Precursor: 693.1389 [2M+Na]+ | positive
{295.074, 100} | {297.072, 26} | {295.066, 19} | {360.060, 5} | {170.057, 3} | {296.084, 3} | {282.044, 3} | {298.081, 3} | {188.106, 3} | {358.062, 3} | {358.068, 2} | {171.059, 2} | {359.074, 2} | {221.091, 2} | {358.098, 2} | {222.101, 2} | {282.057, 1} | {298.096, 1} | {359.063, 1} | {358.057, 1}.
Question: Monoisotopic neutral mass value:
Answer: 335.0747
Question: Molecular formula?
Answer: C17H18ClNO2S
Question: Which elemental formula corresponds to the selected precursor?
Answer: C34H36Cl2N2NaO4S2+
Question: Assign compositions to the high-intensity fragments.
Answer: 170.057 C9H9NNaO+
Question: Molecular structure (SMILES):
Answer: Cc1c(CS(C)=O)cccc1NC(=O)Cc1cccc(Cl)c1
Question: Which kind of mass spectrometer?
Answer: Bruker timsTOF Pro 2
Question: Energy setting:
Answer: 60 eV
Question: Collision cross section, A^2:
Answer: 245.7
